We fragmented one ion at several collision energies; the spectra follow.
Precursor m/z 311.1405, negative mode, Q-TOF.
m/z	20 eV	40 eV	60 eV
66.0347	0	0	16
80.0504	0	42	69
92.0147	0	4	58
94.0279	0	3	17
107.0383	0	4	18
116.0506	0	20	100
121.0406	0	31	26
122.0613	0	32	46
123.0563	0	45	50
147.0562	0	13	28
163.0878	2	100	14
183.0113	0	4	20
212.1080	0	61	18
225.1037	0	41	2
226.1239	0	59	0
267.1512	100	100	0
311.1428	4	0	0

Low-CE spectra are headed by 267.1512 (C17H19N2O-); high-CE spectra are headed by 116.0506 (C8H6N-).
1. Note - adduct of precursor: [M-H]-
2. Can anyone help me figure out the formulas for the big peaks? 267.1512 C17H19N2O-; 225.1037 C14H13N2O-; 163.0878 C9H11N2O-; 147.0562 C8H7N2O-; 123.0563 C6H7N2O-; 121.0406 C6H5N2O-; 116.0506 C8H6N-; 107.0383 C6H5NO-
3. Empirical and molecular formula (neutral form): C18H20N2O3
4. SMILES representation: CC1CC(c2ccccc2)CN1C(=O)c1ccc(C(=O)O)n1C
5. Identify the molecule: 1-methyl-5-(2-methyl-4-phenylpyrrolidine-1-carbonyl)-1H-pyrrole-2-carboxylic acid
